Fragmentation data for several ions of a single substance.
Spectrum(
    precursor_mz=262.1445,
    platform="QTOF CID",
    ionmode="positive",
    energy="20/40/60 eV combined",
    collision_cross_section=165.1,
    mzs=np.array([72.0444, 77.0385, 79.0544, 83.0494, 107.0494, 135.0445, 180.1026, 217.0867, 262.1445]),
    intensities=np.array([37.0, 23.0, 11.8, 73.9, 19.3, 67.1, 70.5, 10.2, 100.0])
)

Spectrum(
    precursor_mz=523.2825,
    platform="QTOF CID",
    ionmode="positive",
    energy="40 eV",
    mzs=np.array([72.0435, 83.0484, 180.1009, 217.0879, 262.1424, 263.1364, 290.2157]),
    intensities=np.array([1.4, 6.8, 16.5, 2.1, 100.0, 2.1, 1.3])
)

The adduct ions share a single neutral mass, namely 261.1372 from 262.1445 as [M+H]+; 261.1376 from 523.2825 as [2M+H]+.
Question: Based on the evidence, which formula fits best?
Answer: C15H19NO3
Question: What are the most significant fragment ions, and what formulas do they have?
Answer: from the [2M+H]+ precursor, 262.1424 C15H20NO3+, 180.1009 C10H14NO2+, 83.0484 C5H7O+
Question: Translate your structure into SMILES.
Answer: Cc1ccc(C(=O)N(C)C)cc1OC(=O)C1CC1C
